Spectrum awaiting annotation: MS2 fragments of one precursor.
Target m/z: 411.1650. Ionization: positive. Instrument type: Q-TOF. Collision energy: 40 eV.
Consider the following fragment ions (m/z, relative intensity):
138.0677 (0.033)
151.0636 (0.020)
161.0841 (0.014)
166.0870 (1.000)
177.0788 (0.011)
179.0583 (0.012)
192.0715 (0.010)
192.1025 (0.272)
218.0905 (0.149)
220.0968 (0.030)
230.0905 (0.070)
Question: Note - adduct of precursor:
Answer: [M+H]+
Question: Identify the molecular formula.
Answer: C19H21F3N4O3
Question: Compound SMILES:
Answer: COc1cc(OC)cc(N2CCC(N(C)c3nc(C)cc(C(F)(F)F)n3)C2=O)c1
Question: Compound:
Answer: 1-(3,5-dimethoxyphenyl)-3-{methyl[4-methyl-6-(trifluoromethyl)pyrimidin-2-yl]amino}pyrrolidin-2-one
